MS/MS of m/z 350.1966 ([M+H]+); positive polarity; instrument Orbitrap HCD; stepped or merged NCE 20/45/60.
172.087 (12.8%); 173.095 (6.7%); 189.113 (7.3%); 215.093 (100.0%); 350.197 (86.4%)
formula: C20H23N5O
smiles: Cn1nc(-c2cccnc2)cc1CNC(=O)NCCCc1ccccc1
